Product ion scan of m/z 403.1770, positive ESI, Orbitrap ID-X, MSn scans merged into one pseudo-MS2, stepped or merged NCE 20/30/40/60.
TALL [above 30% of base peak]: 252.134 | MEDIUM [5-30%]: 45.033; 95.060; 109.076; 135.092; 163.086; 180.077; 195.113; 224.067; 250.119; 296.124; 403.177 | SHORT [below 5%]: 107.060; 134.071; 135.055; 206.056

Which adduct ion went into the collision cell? [M+H]+
What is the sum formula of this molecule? C20H23FN4O4
Annotation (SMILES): COCCCn1c(C(=O)Nc2ccc(C)c(F)c2)cc2c(=O)n(C)c(=O)n(C)c21
